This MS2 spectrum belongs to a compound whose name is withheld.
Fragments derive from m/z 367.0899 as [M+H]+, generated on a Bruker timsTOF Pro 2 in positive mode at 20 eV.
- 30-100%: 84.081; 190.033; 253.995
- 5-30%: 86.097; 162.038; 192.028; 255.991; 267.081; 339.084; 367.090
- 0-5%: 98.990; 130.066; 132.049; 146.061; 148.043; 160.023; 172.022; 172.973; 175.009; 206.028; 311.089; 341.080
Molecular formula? C15H18N4O3S2. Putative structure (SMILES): Cc1nnsc1C(=O)Nc1ccc(S(=O)(=O)N2CCCCC2)cc1.
